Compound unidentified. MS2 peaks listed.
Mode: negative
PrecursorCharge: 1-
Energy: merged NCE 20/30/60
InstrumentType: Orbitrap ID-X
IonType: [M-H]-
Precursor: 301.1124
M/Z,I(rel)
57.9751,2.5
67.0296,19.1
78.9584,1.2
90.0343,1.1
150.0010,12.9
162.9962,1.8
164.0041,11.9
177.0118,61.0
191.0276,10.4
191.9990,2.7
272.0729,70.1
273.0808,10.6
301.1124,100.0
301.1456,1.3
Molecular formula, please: C15H18N4OS. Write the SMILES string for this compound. CCOc1cccc2sc(NCCCn3ccnc3)nc12.
